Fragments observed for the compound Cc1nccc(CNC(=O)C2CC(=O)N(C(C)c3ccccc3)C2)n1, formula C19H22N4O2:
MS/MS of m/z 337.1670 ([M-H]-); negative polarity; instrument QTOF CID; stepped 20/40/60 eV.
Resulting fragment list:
BEGIN PEAKS
93.046 , 0.031;
107.061 , 0.036;
120.057 , 0.024;
148.051 , 0.121;
186.067 , 0.037;
190.099 , 0.042;
202.087 , 0.057;
204.078 , 1.000;
214.087 , 0.054;
216.077 , 0.047;
216.103 , 0.091;
337.166 , 0.916
END PEAKS
Collision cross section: 195.8
